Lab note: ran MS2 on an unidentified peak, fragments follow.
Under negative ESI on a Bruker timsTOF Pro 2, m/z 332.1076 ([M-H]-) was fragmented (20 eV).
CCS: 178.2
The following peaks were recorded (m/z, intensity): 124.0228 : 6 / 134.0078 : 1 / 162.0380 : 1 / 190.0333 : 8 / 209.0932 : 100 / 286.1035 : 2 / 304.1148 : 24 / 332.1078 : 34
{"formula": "C16H19N3O3S", "smiles": "CC(C)(CNC(=O)C12CCC(=O)N1c1ccccc1S2)C(N)=O"}
